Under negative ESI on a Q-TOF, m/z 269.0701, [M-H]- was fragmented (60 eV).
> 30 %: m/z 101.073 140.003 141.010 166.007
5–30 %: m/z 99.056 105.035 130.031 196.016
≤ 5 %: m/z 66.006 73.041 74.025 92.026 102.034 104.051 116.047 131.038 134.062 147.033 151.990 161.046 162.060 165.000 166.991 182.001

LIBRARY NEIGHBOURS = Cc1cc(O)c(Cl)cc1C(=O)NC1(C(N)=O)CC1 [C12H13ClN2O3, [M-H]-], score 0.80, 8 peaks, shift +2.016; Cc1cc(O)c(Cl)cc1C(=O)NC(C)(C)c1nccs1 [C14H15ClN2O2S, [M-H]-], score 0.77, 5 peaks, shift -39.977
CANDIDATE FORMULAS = C12H15ClN2O3 (+0.9 ppm), C7H16Cl2N6O (+4.1 ppm), C10H12ClFN6 (-8.2 ppm); 29 CHNOPSFCl formulas within 10 ppm
FORMULA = C12H15ClN2O3
FRAGMENTS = 196.016 C9H7ClNO2-; 166.007 C8H5ClNO-; 140.003 C7H5ClO-; 130.031 C8H4NO-; 105.035 C7H5O-; 101.073 C4H9N2O-; 99.056 C4H7N2O-; 73.041 C2H5N2O-
SMILES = CCNC(=O)CNC(=O)c1cc(Cl)c(O)cc1C
